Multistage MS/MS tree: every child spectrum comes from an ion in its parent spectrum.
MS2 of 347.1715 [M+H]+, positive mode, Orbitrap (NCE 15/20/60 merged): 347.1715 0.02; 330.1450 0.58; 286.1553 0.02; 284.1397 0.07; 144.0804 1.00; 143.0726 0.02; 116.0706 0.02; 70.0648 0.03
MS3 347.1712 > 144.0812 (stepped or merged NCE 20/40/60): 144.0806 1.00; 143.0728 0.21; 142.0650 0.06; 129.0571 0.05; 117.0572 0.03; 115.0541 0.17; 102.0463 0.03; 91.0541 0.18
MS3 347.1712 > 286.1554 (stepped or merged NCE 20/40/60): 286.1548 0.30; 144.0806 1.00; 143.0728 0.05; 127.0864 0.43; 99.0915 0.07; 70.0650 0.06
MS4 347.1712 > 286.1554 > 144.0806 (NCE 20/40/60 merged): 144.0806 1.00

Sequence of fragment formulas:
C17H23N4O4+ -(C7H13N3O4)-> C10H10N+
C17H23N4O4+ -(CH3NO2)-> C16H20N3O2+ -(C6H10N2O2)-> C10H10N+
FORMULA	C17H22N4O4
CLASS	Carboxylic acids and derivatives / Amino acids, peptides, and analogues
SMILES	Cc1cccc2c1ccn2CC(=O)NC(CCCNC(N)=O)C(=O)O
